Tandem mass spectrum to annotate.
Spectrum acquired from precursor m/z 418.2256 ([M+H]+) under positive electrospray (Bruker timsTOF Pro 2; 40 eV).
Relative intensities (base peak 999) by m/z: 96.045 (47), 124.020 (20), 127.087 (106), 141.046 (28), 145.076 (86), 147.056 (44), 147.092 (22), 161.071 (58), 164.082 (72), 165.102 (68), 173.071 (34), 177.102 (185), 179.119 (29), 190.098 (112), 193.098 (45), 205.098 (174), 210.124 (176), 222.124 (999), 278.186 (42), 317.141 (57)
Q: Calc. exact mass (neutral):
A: 417.2176
Q: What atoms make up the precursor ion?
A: C21H29FN5O3+
Q: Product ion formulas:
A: 222.124 C11H16N3O2+; 210.124 C10H16N3O2+; 177.102 C10H13N2O+
Q: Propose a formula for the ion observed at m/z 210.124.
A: C10H16N3O2+
Q: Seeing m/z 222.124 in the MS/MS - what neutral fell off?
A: C10H13FN2O
Q: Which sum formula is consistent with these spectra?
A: C21H28FN5O3
Q: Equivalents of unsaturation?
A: 10
Q: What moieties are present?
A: amide, lactam, methoxy, pyridine, pyrazole, aryl fluoride
Q: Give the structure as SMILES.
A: COCCn1cc(C2C(CNC(=O)c3ccncc3F)CC(=O)N2C(C)(C)C)cn1
